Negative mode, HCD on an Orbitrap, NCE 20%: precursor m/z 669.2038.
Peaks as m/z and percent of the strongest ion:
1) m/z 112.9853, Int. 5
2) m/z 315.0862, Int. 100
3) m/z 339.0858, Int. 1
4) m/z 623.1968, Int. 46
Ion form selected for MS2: [M+HCOO]-
Neutral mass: 624.2054
Identify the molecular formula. C29H36O15
Formula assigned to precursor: C30H37O17-
Unsaturation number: 12
Can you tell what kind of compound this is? Flavonoids / Flavonoid glycosides
Proposed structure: COc1ccc(C=CC(=O)c2c(O)cc(OC3OC(COC4OC(C)C(O)C(O)C4O)C(O)C(O)C3O)cc2OC)cc1O
Identify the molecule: Hesperidin methylchalcone
